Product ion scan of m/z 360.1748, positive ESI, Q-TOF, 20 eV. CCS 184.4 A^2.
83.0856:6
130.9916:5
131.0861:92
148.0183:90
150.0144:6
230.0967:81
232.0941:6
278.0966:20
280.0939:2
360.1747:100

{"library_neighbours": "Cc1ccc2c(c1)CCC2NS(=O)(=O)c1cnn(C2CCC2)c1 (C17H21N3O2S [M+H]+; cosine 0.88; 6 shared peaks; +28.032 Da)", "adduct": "[M+H]+", "neutral_mass": "359.1667", "candidate_formulas": "C10H27FN7O2PS (+1.9 ppm), C19H25N3O2S (+2.2 ppm), C10H26ClN7O5 (-2.4 ppm), C9H26FN9OS2 (-2.9 ppm), C16H23F2N3O4 (+5.2 ppm); 64 CHNOPSFCl formulas within 10 ppm", "formula": "C19H25N3O2S", "fragments": "278.0966 C13H16N3O2S+; 131.0861 C10H11+; 130.9916 C3H3N2O2S+; 83.0856 C6H11+", "smiles": "c1cc(C)cc2c1C(NS(=O)(=O)c1cnn(C3CCCCC3)c1)CC2"}
